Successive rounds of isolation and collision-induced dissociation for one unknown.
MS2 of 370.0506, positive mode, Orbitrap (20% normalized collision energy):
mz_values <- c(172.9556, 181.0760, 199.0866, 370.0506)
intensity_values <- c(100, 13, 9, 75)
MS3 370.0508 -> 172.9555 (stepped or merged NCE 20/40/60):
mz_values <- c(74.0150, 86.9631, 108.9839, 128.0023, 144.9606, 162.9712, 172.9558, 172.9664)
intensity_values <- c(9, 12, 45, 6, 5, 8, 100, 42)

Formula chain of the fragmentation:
C19H14Cl2N3O+ -(C12H11N3)-> C7H3Cl2O+
Question: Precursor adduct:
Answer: [M+H]+
Question: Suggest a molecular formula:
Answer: C19H13Cl2N3O
Question: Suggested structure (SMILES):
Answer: O=C(NN=C(c1ccccc1)c1cccnc1)c1ccc(Cl)cc1Cl
